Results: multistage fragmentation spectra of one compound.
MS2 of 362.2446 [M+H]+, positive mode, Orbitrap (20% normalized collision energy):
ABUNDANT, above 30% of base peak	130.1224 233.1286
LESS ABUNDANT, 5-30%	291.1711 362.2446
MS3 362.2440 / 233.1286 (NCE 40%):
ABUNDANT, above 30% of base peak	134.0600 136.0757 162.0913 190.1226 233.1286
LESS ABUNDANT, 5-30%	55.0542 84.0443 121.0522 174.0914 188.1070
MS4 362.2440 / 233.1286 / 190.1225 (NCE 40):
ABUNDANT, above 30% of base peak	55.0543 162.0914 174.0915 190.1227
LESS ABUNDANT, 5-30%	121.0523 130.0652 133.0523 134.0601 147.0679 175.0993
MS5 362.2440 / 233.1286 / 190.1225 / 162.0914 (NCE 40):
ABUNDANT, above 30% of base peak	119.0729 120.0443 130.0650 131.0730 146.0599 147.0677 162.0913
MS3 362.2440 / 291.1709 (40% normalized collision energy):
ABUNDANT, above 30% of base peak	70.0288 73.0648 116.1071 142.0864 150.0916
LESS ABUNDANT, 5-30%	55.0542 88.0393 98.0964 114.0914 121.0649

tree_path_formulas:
C20H32N3O3+, minus C7H15NO gives C13H17N2O2+, minus CHNO gives C12H16NO+, minus C2H4 gives C10H12NO+
C20H32N3O3+, minus C4H9N gives C16H23N2O3+
formula: C20H31N3O3
smiles: COc1ccccc1N1CCC(NC(=O)N2CCCC2CC(C)O)CC1
